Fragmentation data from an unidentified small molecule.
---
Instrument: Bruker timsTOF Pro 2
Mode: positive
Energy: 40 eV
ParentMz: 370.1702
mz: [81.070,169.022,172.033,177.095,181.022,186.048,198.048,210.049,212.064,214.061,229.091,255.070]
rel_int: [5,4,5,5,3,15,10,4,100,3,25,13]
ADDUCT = [M+H]+
FORMULA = C18H25ClFN3O2
SMILES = CN1CCC(NC(=O)NCC2CCC(O)C2)C1c1ccc(Cl)c(F)c1
